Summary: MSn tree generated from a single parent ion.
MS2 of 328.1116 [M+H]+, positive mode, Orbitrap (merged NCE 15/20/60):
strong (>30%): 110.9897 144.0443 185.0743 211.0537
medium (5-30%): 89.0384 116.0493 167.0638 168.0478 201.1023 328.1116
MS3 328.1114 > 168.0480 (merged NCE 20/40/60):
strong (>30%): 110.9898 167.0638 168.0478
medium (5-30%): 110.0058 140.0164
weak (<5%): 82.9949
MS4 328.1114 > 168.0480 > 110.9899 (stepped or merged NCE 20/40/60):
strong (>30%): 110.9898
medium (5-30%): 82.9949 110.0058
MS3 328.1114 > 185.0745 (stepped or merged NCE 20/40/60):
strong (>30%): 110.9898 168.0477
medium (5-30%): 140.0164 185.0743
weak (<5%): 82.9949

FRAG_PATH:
C17H18N3O2S+ -(C9H8N2O)-> C8H10NOS+ -(C3H7N)-> C5H3OS+
C17H18N3O2S+ -(C9H5NO)-> C8H13N2OS+
FORMULA	C17H17N3O2S
SMILES	O=C(NCCCNC(=O)c1cccs1)c1cc2ccccc2[nH]1
